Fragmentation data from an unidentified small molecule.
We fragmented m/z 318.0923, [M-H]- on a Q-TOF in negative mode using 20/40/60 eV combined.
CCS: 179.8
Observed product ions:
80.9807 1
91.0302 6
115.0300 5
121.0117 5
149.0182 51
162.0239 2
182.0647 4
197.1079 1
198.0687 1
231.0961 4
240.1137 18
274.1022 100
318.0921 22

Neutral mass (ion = [M-H]-): 318.0923 + 1.0073 = 319.0996 Da.
Candidate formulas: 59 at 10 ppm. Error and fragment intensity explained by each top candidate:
C15H17N3O3S +1.6 ppm, 100%
C12H18FN3O4S -2.0 ppm, 89%
C11H21F3NO2PS +4.1 ppm, 91%
C9H18N7O2PS +4.8 ppm, 98%
Best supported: C15H17N3O3S, mass error +1.6 ppm, RDBE 9.
Assigned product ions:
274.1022 C14H16N3OS-, loss of carbon dioxide (CO2)
182.0647 C9H12NOS-, loss of C6H4N2O2
149.0182 C7H5N2S-, loss of C8H11NO3
Hence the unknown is C1CN(C(=O)c2ccc(-c3cc[nH]n3)s2)C(C(=O)O)CC1C, corresponding to C15H17N3O3S.
